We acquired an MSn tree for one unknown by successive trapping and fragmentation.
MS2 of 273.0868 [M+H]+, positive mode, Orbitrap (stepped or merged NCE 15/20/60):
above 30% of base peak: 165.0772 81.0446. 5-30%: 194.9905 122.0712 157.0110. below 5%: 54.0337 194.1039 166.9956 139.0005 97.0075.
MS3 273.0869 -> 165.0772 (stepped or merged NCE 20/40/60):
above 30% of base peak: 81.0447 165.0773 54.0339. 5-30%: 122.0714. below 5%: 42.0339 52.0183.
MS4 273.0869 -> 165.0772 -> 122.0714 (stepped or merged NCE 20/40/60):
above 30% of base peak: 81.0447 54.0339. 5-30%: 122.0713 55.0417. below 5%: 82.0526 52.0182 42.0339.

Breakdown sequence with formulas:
C9H14ClN6O2+ -(C2H5ClN2O)-> C7H9N4O+ -(CHNO)-> C6H8N3+
1. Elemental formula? C9H13ClN6O2
2. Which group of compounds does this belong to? Pyrimidines and pyrimidine derivatives
3. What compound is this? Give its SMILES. Cc1ncc(CNC(=O)N(CCCl)N=O)c(N)n1
4. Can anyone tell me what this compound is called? Nimustine
